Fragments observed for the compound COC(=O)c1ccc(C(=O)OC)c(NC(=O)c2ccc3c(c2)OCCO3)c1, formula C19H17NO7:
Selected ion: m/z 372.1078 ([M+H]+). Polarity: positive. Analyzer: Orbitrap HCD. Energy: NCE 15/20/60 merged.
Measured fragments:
107.0122 9 C6H3O2+
153.0543 7 C8H9O3+
163.0389 100 C9H7O3+
